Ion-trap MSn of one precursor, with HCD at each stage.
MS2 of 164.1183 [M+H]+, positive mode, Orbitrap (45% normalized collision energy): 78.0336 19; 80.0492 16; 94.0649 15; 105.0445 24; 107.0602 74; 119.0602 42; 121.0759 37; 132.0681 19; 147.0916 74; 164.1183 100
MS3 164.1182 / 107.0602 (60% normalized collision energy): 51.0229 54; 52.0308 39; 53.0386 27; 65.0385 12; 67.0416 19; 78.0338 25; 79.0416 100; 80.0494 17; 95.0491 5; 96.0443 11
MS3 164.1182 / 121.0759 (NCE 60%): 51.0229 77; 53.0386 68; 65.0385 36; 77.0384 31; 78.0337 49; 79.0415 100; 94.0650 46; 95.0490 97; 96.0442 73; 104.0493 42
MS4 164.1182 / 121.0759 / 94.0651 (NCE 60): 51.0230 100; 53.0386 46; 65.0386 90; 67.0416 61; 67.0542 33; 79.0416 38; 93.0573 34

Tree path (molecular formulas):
C9H14N3+, minus C3H7N gives C6H7N2+
C9H14N3+, minus C2H5N gives C7H9N2+, minus CHN gives C6H8N+
1. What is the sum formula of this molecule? C9H13N3
2. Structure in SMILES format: NC1CCN(c2cccnc2)C1
